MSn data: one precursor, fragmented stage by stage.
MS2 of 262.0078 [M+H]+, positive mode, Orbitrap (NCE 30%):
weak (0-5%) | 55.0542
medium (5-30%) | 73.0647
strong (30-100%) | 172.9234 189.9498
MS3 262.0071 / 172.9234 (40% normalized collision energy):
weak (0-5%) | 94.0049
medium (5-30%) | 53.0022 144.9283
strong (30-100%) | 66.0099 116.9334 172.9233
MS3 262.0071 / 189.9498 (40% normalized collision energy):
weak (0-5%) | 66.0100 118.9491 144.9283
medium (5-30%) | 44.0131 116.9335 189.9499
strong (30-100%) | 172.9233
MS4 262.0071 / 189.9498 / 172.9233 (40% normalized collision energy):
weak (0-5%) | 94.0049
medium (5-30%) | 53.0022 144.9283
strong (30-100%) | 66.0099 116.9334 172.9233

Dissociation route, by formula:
C9H13BrNO3+, minus C4H11NO gives C5H2BrO2+
C9H13BrNO3+, minus C4H8O gives C5H5BrNO2+, minus H3N gives C5H2BrO2+
1. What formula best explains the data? C9H12BrNO3
2. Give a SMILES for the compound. CC(C)(CO)NC(=O)c1ccc(Br)o1
